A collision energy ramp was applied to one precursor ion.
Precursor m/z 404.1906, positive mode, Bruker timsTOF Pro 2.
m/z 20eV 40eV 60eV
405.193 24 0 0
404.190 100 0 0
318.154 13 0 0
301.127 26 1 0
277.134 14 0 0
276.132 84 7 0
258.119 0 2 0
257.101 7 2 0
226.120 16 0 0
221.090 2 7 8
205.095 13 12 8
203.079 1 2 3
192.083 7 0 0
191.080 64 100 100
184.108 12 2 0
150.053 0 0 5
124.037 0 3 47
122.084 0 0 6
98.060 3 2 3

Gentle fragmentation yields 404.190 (C17H25F3N5O3+) as the main ion, while stronger fragmentation makes 191.080 (C8H10F3N2+) the main ion.
ADDUCT: [M+H]+
FORMULA: C17H24F3N5O3
SMILES: COCCc1nc(CN2CCOCC2c2c(C)nn(CC(F)(F)F)c2C)no1
